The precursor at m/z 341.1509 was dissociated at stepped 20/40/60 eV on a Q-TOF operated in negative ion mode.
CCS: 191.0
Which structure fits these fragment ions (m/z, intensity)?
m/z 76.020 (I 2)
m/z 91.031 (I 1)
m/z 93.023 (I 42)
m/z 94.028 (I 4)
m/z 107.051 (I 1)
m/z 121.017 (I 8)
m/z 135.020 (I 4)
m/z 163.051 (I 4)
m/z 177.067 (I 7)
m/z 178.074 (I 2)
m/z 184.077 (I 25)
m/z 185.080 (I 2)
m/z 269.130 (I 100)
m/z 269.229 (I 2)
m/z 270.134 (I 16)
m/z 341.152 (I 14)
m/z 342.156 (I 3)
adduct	[M-H]-
precursor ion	C19H21N2O4-
formula	C19H22N2O4
rdbe	10
groups	carboxylic acid, amide, benzene ring, pyridine
smiles	CC(C)N(CCC(=O)O)C(=O)c1ccc(OCc2ccccc2)nc1
